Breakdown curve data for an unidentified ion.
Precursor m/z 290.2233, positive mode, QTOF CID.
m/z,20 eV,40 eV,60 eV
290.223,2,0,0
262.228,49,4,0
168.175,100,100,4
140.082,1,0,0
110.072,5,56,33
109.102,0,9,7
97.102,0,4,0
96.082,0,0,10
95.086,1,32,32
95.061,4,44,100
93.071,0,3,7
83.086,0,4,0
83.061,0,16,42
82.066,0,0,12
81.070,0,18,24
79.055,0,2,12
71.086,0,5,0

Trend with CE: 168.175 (C11H22N+) dominant early, 95.061 (C5H7N2+) dominant late.
Adduct	[M+H-CH3OH]+
Fragments	262.228 C16H28N3+; 168.175 C11H22N+; 110.072 C5H8N3+; 95.086 C7H11+; 95.061 C5H7N2+; 83.061 C4H7N2+; 82.066 C5H8N+; 81.070 C6H9+
Formula	C18H31N3O2
Smiles	CCC(C)(C)C1CCC(NC(=O)C(OC)c2cnn(C)c2)CC1
Name	2-methoxy-2-(1-methyl-1H-pyrazol-4-yl)-N-[4-(2-methylbutan-2-yl)cyclohexyl]acetamide
